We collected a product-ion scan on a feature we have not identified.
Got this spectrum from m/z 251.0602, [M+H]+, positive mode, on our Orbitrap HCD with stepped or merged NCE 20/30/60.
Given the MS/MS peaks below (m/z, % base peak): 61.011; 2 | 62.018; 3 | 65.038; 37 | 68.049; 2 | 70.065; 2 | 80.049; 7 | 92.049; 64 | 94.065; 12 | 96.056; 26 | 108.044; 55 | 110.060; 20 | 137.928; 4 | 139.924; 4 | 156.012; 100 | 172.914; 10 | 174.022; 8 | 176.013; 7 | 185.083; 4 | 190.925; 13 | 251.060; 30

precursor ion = C10H11N4O2S+
formula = C10H10N4O2S
rdbe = 8
smiles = Nc1ccc(S(=O)(=O)Nc2ncccn2)cc1
name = sulfadiazine
